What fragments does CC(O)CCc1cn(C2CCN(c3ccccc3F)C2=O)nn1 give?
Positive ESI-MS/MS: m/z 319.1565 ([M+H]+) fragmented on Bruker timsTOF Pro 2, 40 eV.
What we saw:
[
(91.0544, 18)
(121.0651, 100)
(122.0403, 27)
(124.0560, 41)
(124.0869, 12)
(150.0717, 22)
(178.0671, 49)
]
CCS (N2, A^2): 177.6
